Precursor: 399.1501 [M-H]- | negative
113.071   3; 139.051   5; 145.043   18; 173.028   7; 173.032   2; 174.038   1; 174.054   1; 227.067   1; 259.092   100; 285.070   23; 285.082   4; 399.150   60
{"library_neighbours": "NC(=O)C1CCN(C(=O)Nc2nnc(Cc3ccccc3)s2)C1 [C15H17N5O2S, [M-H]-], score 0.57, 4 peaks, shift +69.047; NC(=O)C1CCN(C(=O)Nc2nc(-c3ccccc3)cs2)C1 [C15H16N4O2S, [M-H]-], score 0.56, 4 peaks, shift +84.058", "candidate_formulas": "C20H24N4O3S (+1.2 ppm), C18H26FN2O5P (+2.6 ppm), C12H22F6N4O4 (+7.1 ppm), C17H20N8O4 (-8.4 ppm); 129 CHNOPSFCl formulas within 10 ppm", "formula": "C20H24N4O3S", "smiles": "NC(=O)C1CCCN1C(=O)Cc1sc(N2CCOCC2)nc1-c1ccccc1", "instrument": "Bruker timsTOF Pro 2", "collision_energy": "20 eV", "ccs": "206.2"}
